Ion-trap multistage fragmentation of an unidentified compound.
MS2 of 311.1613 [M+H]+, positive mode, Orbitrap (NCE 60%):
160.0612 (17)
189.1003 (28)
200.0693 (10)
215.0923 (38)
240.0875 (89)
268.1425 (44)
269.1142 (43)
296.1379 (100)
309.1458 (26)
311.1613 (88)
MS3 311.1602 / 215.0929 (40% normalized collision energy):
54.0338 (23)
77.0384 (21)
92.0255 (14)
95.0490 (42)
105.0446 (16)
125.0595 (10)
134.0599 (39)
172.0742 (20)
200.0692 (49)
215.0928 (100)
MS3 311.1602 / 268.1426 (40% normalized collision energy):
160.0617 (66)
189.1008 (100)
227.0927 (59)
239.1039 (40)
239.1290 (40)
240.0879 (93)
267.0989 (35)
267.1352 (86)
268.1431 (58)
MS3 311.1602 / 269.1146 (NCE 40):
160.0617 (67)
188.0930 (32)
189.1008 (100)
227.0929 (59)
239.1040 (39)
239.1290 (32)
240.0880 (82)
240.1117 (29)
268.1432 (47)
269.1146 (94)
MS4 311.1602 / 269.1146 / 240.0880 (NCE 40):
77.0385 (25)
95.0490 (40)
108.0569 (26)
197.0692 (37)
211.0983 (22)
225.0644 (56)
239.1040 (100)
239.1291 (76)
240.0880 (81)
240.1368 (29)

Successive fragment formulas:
C16H19N6O+, minus C2H3O gives C14H16N6+
C16H19N6O+, minus C3H6 gives C13H13N6O+, minus CH3N gives C12H10N5O+
Molecular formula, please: C16H18N6O. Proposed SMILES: COc1ccc(Nc2nc(N3CCCC3)nc3[nH]ncc23)cc1.
